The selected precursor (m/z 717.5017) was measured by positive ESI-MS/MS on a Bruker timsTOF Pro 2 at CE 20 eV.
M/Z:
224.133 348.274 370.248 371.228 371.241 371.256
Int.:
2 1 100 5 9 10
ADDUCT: [2M+Na]+
FORMULA: C20H33N3O2
